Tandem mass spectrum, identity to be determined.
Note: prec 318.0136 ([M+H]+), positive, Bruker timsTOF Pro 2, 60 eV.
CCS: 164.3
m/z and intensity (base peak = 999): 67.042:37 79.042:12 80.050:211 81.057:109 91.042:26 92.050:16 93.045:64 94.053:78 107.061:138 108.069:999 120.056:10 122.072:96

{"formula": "C11H12ClN3O2S2", "smiles": "CN(C)c1ncccc1NS(=O)(=O)c1ccc(Cl)s1"}
